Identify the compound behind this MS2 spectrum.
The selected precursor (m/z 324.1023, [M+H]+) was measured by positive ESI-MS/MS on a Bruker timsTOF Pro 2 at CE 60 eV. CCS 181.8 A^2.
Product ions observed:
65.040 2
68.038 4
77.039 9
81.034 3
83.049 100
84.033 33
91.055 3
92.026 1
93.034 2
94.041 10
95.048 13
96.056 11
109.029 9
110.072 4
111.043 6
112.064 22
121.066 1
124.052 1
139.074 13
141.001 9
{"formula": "C14H17N3O4S", "groups": "aniline nitrogen; sulfonamide; benzene ring; pyrimidine", "smiles": "CCOc1ccc(S(=O)(=O)Nc2cncn(CC)c2=O)cc1"}
